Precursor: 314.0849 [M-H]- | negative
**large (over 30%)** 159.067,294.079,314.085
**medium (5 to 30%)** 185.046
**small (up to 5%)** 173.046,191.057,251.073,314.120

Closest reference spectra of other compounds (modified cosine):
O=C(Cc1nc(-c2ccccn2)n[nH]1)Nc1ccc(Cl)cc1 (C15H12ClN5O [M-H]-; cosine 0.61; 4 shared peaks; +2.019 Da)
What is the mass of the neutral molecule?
315.0932
Give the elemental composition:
C15H11F2N5O
Functional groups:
amide, benzene ring, pyridine, aryl fluoride
Enter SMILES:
C(C(=O)Nc1cc(F)ccc1F)c1nc(-c2ccccn2)n[nH]1
Assigned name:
N-(2,5-DIFLUOROPHENYL)-2-[3-(PYRIDIN-2-YL)-1H-1,2,4-TRIAZOL-5-YL]ACETAMIDE
MS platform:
Orbitrap ID-X
Collision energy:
NCE 20
